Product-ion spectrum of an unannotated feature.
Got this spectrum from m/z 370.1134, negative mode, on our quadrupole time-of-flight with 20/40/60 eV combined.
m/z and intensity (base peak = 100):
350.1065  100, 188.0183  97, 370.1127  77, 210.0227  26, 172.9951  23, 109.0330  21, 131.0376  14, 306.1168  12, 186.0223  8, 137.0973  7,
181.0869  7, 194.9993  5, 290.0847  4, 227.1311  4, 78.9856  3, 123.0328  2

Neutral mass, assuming [M-H]-: 370.1134 + 1.0073 = 371.1207 Da.
Got 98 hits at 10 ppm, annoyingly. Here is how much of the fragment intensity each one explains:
C17H22FNO5S +1.1 ppm, 100%
C19H19FN3O2P +2.1 ppm, 100%
C18H18FN5OS -2.5 ppm, 96%
C18H24ClFNO2P -2.8 ppm, 98%
NOTE: C17H22FNO5S and C19H19FN3O2P tie on coverage -> reporting C17H22FNO5S (+1.1 ppm, RDBE 7)
What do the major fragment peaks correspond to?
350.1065 C17H20NO5S-, loss of hydrogen fluoride (FH)
306.1168 C16H20NO3S-, loss of CHFO2
210.0227 C9H8NO3S-, loss of C8H13FO2
194.9993 C8H5NO3S-, loss of C9H16FO2
188.0183 C7H7FNO2S-, loss of C10H14O3
181.0869 C10H13O3-, loss of C7H8FNO2S
172.9951 C6H4FNO2S-, loss of C11H17O3
137.0973 C9H13O-, loss of C8H8FNO4S
131.0376 C8H5NO-, loss of C9H16FO4S
Fragmentation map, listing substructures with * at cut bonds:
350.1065 *c1ccc(S(C)(=O)=O)cc1NC(=O)CC1(CC(=O)O)CCCCC1
306.1168 *CC1(CC(=O)Nc2cc(S(C)(=O)=O)ccc2*)CCCCC1
210.0227 *CC(=O)Nc1cc(S(C)(=O)=O)ccc1*
194.9993 *C(=O)Nc1cc(S(C)(=O)=O)ccc1*
Solution: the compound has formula C17H22FNO5S and SMILES c1(NC(=O)CC2(CC(=O)O)CCCCC2)cc(S(C)(=O)=O)ccc1F.
Exact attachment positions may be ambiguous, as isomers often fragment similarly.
